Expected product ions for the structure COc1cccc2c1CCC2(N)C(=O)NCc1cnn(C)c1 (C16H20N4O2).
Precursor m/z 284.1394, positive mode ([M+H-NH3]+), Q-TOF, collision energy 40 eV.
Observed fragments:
m/e,Abundance
227.1181,270
147.0810,916
145.0650,293
115.0548,340
110.0718,595
95.0608,1000
91.0546,218
83.0608,168
Ion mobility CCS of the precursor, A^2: 177.3
